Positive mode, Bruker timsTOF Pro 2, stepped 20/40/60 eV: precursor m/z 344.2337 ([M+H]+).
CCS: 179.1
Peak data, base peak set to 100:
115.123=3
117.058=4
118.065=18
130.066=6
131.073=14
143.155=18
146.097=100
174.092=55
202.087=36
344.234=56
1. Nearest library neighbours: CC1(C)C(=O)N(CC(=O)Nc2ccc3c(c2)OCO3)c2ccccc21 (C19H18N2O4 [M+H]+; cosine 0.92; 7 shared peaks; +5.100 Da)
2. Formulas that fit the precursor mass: C20H29N3O2 (+1.3 ppm), C15H30ClN7 (+3.8 ppm), C15H27F2N7 (-9.3 ppm); 21 CHNOPSFCl formulas within 10 ppm
3. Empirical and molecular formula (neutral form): C20H29N3O2
4. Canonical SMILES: CCN(CC)C1CCN(C(=O)CN2C(=O)CCCc3ccccc32)C1
